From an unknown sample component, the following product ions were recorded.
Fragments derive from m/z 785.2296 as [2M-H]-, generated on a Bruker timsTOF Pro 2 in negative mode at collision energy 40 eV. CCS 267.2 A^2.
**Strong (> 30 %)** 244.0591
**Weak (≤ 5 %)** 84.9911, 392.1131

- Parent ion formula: C40H35F6N2O8-
- Assign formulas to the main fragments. 244.0591 C11H9F3NO2-
- m/z 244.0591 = C11H9F3NO2-
- Predicted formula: C20H18F3NO4
- Structure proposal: O=C(O)C(CNC(=O)C1CC1c1ccccc1OC(F)(F)F)c1ccccc1
- Compound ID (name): 2-phenyl-3-({2-[2-(trifluoromethoxy)phenyl]cyclopropyl}formamido)propanoic acid
